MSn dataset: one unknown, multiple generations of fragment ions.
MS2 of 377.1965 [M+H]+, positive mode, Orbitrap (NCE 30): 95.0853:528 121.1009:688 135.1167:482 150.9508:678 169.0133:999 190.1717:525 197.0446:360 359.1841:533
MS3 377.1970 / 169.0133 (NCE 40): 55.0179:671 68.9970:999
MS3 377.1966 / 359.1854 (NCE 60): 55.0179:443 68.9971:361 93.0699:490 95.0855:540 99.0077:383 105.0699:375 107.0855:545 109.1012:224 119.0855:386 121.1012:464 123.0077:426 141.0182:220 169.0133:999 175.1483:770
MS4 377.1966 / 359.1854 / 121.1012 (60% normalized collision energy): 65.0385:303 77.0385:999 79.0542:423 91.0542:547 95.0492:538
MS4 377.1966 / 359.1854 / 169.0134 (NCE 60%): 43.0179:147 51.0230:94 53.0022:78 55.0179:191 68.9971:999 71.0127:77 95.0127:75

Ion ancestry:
C21H29O6+, minus C14H24O gives C7H5O5+
C21H29O6+, minus H2O gives C21H27O5+, minus C12H14O5 gives C9H13+
C21H29O6+, minus H2O gives C21H27O5+, minus C14H22 gives C7H5O5+
Formula: C21H28O6
Smiles: CC12CCC3C(C)(C)C(O)CCC3(C)C1Cc1c(oc(C(=O)O)cc1=O)O2
